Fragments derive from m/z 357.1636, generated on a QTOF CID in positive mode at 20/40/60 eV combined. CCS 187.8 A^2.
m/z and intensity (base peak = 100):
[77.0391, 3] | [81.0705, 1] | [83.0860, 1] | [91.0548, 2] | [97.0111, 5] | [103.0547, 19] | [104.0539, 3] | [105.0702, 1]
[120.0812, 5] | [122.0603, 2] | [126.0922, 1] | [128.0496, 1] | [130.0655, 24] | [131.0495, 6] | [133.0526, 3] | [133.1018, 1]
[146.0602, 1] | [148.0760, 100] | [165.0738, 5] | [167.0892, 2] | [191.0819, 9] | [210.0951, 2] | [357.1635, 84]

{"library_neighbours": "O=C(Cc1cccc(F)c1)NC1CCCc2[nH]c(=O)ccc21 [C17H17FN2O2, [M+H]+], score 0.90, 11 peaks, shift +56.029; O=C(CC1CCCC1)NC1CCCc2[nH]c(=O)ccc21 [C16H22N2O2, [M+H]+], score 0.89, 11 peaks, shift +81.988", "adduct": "[M+H]+", "neutral_mass": "356.1558", "candidate_formulas": "C14H23F3N2O5 (+1.2 ppm), C20H24N2O2S (+1.3 ppm), C10H25N6O6P (-2.8 ppm), C14H27Cl2FN4O (+4.9 ppm); 72 CHNOPSFCl formulas within 10 ppm", "formula": "C20H24N2O2S", "fragments": "191.0819 C10H11N2O2+; 148.0760 C9H10NO+; 130.0655 C9H8N+", "groups": "amide; pyridine; thiophene", "smiles": "O=C(NC1CCCc2[nH]c(=O)ccc21)C1(c2cccs2)CCCCC1", "name": "N-(2-oxo-1,2,5,6,7,8-hexahydroquinolin-5-yl)-1-(thiophen-2-yl)cyclohexane-1-carboxamide"}
